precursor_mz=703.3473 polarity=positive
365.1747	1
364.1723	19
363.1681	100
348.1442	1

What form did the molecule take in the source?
[2M+Na]+
Identify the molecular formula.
C20H24N2O3
Major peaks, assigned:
363.1681 C20H24N2NaO3+
MS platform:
Bruker timsTOF Pro 2
Energy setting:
60 eV
CCS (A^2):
246.6
